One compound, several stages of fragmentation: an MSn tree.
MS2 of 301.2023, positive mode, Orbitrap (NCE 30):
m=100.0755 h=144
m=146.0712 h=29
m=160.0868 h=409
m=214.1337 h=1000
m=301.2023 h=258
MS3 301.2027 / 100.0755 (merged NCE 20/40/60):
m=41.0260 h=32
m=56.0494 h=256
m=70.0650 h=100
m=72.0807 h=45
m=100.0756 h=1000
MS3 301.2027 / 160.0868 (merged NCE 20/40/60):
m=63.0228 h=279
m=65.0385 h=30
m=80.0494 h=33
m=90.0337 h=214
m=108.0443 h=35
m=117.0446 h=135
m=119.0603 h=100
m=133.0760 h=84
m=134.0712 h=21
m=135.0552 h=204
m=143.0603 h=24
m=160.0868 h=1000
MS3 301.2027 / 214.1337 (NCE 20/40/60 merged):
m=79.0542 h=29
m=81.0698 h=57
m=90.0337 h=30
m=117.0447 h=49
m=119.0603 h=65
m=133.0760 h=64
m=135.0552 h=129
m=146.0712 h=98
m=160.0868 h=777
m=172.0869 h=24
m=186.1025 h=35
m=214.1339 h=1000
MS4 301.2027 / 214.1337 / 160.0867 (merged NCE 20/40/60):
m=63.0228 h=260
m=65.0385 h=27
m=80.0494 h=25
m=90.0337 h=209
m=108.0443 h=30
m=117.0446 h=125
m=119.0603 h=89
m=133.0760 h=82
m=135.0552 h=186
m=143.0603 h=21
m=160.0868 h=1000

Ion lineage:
C17H25N4O+, minus C12H15N3 gives C5H10NO+
C17H25N4O+, minus C8H15NO gives C9H10N3+
C17H25N4O+, minus C4H9NO gives C13H16N3+, minus C4H6 gives C9H10N3+
1. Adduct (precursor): [M+H]+
2. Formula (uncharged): C17H24N4O
3. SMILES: Cc1nc(N2CCCC(CN3CCOCC3)C2)ccc1C#N
